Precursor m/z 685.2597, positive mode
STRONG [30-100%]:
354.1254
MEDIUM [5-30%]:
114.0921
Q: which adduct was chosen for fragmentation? [2M+Na]+
Best-fit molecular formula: C17H21N3O2S
Give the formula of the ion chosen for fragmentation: C34H42N6NaO4S2+
Formula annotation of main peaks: 114.0921 C6H12NO+
Which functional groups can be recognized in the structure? amide, thioether, benzene ring, pyrimidine
In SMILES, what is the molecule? Cc1c(-c2ccccc2)[nH]c(SCCCC(=O)N(C)C)nc1=O
Which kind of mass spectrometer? Bruker timsTOF Pro 2
CE: stepped 20/40/60 eV
Collision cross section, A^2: 264.4
